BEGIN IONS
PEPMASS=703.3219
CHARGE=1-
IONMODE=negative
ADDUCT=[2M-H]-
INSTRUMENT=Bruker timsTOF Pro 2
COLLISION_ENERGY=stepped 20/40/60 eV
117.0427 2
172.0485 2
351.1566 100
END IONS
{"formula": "C18H20N6O2", "smiles": "CN1C(=O)CC(CNC(=O)c2cccc3[nH]cnc23)C1c1cnn(C)c1"}
